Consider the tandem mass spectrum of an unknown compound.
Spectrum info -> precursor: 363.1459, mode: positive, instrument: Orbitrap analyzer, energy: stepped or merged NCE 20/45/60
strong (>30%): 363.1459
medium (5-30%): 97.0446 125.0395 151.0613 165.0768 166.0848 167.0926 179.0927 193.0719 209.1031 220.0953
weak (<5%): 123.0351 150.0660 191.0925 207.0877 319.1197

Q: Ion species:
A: [M+H]+
Q: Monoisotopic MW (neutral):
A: 362.1390
Q: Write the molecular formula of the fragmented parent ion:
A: C17H20FN4O4+
Q: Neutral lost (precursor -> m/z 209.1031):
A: C8H7FO2
Q: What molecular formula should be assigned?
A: C17H19FN4O4
Q: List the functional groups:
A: amide, aniline nitrogen, benzene ring, morpholine, aryl fluoride
Q: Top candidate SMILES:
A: Cn1ncc(NC(=O)COc2ccc(F)cc2)c(N2CCOCC2)c1=O
